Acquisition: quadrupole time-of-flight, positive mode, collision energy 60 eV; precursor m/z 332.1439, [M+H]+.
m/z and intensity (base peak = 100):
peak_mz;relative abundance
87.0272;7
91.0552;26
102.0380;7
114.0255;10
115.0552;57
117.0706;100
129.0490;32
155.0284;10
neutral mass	331.1354
precursor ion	C17H22N3O2S+
fragments	155.0284 C6H7N2OS+, 129.0490 C5H9N2S+, 117.0706 C9H9+, 115.0552 C9H7+, 91.0552 C7H7+
diagnostic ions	91.0552 = benzyl/tropylium
formula	C17H21N3O2S
smiles	c1cccc2c1C(N(CCO)C(=O)Nc1ncc(CC)s1)CC2
